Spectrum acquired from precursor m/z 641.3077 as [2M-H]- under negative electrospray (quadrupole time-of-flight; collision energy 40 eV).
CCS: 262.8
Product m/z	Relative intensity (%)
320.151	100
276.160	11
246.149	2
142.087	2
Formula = C17H23NO5
Fragments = 320.151 C17H22NO5-; 276.160 C16H22NO3-
Smiles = COc1cc(C(=O)O)ccc1CCNC(=O)C1CCOC(C)C1
